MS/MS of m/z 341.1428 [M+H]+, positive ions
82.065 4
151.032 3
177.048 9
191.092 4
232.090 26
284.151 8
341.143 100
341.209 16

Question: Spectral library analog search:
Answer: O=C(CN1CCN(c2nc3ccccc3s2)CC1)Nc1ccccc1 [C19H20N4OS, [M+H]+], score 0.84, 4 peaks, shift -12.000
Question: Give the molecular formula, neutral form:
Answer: C18H20N4OS
Question: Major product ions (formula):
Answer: 232.090 C12H14N3S+, 177.048 C9H9N2S+, 82.065 C5H8N+
Question: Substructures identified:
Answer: tertiary amine; benzene ring; piperazine; thiazole
Question: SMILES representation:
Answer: c1ccc2sc(N3CCN(Cc4cc(C5CC5)on4)CC3)nc2c1
Question: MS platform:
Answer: Orbitrap ID-X
Question: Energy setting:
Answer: NCE 20%
